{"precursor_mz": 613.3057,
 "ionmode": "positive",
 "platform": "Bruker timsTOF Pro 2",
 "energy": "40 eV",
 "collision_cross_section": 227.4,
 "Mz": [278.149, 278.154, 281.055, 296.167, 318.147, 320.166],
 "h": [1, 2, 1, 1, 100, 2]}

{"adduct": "[2M+Na]+", "formula": "C16H22FNO3", "precursor_ion": "C32H44F2N2NaO6+", "rdbe": "6"}
